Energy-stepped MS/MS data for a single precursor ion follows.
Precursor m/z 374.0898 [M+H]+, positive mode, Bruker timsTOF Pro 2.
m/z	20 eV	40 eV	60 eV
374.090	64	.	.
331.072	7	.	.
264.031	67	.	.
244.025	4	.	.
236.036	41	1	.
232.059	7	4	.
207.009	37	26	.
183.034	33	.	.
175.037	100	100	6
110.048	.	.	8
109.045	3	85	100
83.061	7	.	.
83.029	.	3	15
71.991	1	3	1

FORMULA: C14H14F3N5O2S
SMILES: O=C(CSc1nnnn1C1CC1)NCc1ccccc1OC(F)(F)F
